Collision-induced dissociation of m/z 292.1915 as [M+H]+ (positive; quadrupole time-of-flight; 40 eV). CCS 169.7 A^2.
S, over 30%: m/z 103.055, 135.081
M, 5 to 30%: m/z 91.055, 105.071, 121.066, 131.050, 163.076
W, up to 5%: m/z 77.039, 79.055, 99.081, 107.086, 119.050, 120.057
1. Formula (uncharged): C17H25NO3
2. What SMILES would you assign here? COC(=O)C(c1ccccc1C)N(C)CC1CCOCC1
